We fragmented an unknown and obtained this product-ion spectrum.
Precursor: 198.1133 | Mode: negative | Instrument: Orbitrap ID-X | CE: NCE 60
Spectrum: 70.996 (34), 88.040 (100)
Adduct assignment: [M-H]-. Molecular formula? C10H17NO3. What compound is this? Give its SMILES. CC(NC(=O)C1CCCCC1)C(=O)O.
